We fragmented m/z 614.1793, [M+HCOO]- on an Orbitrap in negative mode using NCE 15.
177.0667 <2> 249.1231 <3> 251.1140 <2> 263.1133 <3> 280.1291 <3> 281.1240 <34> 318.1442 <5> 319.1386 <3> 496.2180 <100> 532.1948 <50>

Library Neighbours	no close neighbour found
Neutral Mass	569.1808
Candidate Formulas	C25H33Cl2N5O6 (+0.5 ppm), C23H29ClFN7O7 (+1.7 ppm), C25H28FN9O2S2 (+3.4 ppm), C24H33ClF4N3O4P (-3.9 ppm), C20H39Cl2FN3O8P (-4.4 ppm); 282 CHNOPSFCl formulas within 5 ppm
Formula	C25H33Cl2N5O6
Fragments	532.1948 C25H31ClN5O6-; 496.2180 C25H30N5O6-
Class	Peptidomimetics / Hybrid peptides
Np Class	Amino acids and Peptides > Oligopeptides > Cyclic peptides
Smiles	CCC1NC(=O)C2C(Cl)C(Cl)CN2C(=O)C(CC)NC(=O)CC(c2ccccc2)NC(=O)C(CO)NC1=O
Name	actinc
Main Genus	Aster
